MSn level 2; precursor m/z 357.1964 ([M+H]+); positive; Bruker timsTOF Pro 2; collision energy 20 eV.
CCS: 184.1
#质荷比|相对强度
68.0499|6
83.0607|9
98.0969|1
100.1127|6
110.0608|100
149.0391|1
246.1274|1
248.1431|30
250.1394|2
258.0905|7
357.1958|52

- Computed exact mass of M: 356.1882
- Candidate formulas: C16H28N4O3S (+2.6 ppm), C18H29ClN2O3 (+6.9 ppm), C16H25FN4O4 (+8.8 ppm); 47 CHNOPSFCl formulas within 10 ppm
- Predicted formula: C16H28N4O3S
- Assign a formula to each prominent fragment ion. 258.0905 C10H16N3O3S+; 248.1431 C10H22N3O2S+; 110.0608 C6H8NO+; 100.1127 C6H14N+; 83.0607 C4H7N2+; 68.0499 C4H6N+
- Please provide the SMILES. Cc1noc(C)c1CN1CCN(S(=O)(=O)N2CCCC(C)C2)CC1
